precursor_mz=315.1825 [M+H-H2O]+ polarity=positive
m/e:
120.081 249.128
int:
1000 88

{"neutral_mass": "332.1848", "formula": "C17H24N4O3", "groups": "alcohol; urea; piperidine; pyrimidine", "smiles": "O=C(NCc1ncc2c(n1)CCOC2)N1CCCC(O)(C2CC2)C1", "instrument": "Bruker timsTOF Pro 2", "collision_energy": "40 eV", "ccs": "181.9"}
